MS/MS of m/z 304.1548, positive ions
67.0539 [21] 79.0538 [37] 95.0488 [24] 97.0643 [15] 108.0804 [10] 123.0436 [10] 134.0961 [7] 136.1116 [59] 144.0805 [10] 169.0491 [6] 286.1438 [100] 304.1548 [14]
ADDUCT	[M+H]+
FORMULA	C17H21NO4
NEUTRAL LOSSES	H2O (water) to 286.1438
SMILES	CCc1cccc(C)c1NC(=O)C1C2CCC(O2)C1C(=O)O
INSTRUMENT	Orbitrap ID-X
COLLISION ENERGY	merged NCE 15/20/60
